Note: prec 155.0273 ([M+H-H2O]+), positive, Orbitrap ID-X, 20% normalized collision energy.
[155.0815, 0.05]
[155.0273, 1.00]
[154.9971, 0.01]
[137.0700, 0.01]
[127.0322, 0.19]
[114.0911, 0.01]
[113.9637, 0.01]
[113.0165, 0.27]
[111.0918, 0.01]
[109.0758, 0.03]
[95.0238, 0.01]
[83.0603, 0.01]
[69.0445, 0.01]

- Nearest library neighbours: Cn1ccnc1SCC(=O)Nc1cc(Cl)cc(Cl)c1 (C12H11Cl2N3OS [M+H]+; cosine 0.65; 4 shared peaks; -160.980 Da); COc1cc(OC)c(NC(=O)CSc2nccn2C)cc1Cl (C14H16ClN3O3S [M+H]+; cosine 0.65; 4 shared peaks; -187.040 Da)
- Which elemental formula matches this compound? C6H8N2O2S
- Annotate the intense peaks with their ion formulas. 127.0322 C5H7N2S+, 113.0165 C4H5N2S+
- Neutral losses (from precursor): CO (carbon monoxide) to 127.0322
- Give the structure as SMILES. c1(CCC(=O)O)csc(N)n1
